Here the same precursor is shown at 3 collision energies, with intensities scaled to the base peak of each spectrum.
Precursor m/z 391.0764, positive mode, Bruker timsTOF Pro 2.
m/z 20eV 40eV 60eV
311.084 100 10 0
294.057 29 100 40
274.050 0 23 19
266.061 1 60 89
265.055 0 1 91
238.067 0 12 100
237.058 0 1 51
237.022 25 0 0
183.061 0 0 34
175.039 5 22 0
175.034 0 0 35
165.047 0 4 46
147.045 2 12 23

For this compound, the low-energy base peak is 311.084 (C17H12FN2O3+) and the high-energy base peak is 238.067 (C15H9FNO+).
ADDUCT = [M+H]+
FRAGMENTS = 311.084 C17H12FN2O3+; 294.057 C17H9FNO3+; 274.050 C17H8NO3+; 266.061 C16H9FNO2+; 238.067 C15H9FNO+
FORMULA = C18H15FN2O5S
NAME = N-(3-carbamoyl-4-fluorophenyl)-3-(methanesulfonylmethyl)-1-benzofuran-2-carboxamide
SMILES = CS(=O)(=O)Cc1c(C(=O)Nc2ccc(F)c(C(N)=O)c2)oc2ccccc12
